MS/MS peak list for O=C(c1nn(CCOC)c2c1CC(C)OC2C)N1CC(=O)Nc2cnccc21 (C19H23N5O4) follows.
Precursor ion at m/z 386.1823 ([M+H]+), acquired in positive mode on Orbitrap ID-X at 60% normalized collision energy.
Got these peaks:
mz:59.049 ab:100
mz:67.018 ab:13
mz:79.054 ab:2
mz:80.049 ab:3
mz:92.049 ab:3
mz:95.049 ab:3
mz:106.065 ab:3
mz:133.076 ab:10
mz:135.055 ab:68
mz:149.071 ab:6
mz:153.066 ab:50
mz:161.071 ab:4
mz:167.082 ab:4
mz:179.082 ab:9
mz:193.097 ab:22
mz:197.092 ab:32
mz:211.108 ab:57
mz:237.123 ab:10
mz:255.134 ab:44
